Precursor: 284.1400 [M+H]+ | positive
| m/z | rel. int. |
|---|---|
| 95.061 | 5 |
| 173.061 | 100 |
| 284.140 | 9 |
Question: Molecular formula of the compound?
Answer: C16H17N3O2
Question: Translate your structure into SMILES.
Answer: CCc1ccc2occ(C(=O)NCCc3cn[nH]c3)c2c1
Question: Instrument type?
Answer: Bruker timsTOF Pro 2
Question: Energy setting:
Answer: 20 eV
Question: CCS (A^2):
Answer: 175.3
